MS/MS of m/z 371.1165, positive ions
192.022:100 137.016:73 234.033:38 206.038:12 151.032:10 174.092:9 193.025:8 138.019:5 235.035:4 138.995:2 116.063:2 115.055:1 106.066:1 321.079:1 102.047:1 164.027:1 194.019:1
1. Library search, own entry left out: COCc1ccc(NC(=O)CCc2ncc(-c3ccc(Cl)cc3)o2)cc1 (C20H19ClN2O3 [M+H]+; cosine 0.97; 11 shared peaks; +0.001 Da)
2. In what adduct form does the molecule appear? [M+H]+
3. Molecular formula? C20H19ClN2O3
4. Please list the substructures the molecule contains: amide; methoxy; benzene ring; aryl chloride
5. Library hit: 3-[5-(2-chlorophenyl)-1,3-oxazol-2-yl]-N-[4-(methoxymethyl)phenyl]propanamide
6. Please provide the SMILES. COCc1ccc(NC(=O)CCc2ncc(-c3ccccc3Cl)o2)cc1
7. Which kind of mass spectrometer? Bruker timsTOF Pro 2
8. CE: 40 eV
9. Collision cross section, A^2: 197.8
